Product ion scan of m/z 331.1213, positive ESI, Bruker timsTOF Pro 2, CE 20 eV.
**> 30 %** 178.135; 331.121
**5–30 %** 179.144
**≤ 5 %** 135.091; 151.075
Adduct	[M+H-NH3]+
Candidate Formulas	C10H24Cl2FN7O (+0.7 ppm), C16H21N5O2S (-2.9 ppm), C21H18FN3O (-8.1 ppm); 63 CHNOPSFCl formulas within 10 ppm
Formula	C16H21N5O2S
Smiles	C1CN(CC(=O)Nc2sccc2C(N)=O)CCC1c1cnn(C)c1
